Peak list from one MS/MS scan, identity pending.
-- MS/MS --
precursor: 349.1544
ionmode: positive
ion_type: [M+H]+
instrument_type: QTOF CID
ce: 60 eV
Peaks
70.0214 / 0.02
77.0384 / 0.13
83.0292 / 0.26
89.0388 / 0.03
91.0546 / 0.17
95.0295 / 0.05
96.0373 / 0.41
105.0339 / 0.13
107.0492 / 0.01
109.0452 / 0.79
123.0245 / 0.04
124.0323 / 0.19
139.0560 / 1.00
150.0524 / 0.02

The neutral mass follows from [M+H]+ as 349.1544 - 1.0073 = 348.1471 Da.
Taking C16H20F4N2O2 from the 68 candidates at 10 ppm (+3.0 ppm error, RDBE 6).
Here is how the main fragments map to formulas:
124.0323 C7H5FO+, loss of C9H16F3N2O
123.0245 C7H4FO+, loss of C9H17F3N2O
109.0452 C7H6F+, loss of C9H15F3N2O2; fluorobenzyl
105.0339 C7H5O+, loss of C9H16F4N2O
96.0373 C6H5F+, loss of C10H16F3N2O2
95.0295 C6H4F+, loss of C10H17F3N2O2
91.0546 C7H7+, loss of C9H14F4N2O2; benzyl/tropylium
83.0292 C5H4F+, loss of C11H17F3N2O2
77.0384 C6H5+, loss of C10H16F4N2O2; phenyl
The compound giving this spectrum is N-{1-[(2-fluoro-3-methoxyphenyl)methyl]-6-(trifluoromethyl)piperidin-3-yl}acetamide, C16H20F4N2O2, SMILES COc1cccc(CN2CC(NC(C)=O)CCC2C(F)(F)F)c1F.
